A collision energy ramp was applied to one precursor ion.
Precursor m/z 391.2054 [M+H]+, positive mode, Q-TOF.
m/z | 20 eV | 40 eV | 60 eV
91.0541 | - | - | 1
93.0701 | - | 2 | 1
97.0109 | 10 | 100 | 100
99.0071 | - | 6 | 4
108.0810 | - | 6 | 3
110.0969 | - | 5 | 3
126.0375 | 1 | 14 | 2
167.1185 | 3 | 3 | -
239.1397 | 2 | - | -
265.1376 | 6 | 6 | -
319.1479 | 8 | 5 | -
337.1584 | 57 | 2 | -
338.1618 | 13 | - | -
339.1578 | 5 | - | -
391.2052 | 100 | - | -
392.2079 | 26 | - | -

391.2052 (C21H31N2O3S+) is most intense at low collision energy but is overtaken by 97.0109 (C5H5S+) at high collision energy.
Determine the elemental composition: C21H30N2O3S. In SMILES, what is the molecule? CC(=O)N(Cc1ccsc1)C1CC12CCN(C(=O)CCOCC1CC1)CC2.
